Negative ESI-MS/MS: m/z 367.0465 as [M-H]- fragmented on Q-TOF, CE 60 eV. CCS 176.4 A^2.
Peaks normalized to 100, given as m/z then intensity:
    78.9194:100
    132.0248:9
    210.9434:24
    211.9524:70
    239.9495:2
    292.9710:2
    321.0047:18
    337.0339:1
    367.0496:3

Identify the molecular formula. C16H18BrFN2O2
Structure, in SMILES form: CC1C(CO)CCCN1C(=O)c1cc2c(F)cc(Br)cc2[nH]1
